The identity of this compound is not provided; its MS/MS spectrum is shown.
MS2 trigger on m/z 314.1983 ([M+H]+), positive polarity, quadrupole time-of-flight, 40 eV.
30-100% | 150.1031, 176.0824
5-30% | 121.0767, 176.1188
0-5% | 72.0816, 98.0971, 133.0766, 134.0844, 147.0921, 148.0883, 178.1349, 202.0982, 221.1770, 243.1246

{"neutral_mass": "313.1903", "precursor_ion": "C17H24N5O+", "fragments": "243.1246 C13H15N4O+, 202.0982 C11H12N3O+, 176.1188 C10H14N3+, 176.0824 C9H10N3O+, 150.1031 C8H12N3+, 134.0844 C8H10N2+, 121.0767 C7H9N2+", "formula": "C17H23N5O", "rdbe": "9", "groups": "amide; tertiary amine; aniline nitrogen; pyridine; piperazine", "smiles": "CCN1CCN(c2cc(CNC(=O)c3ccc[nH]3)ccn2)CC1", "name": "N-{[2-(4-ethylpiperazin-1-yl)pyridin-4-yl]methyl}-1H-pyrrole-2-carboxamide"}
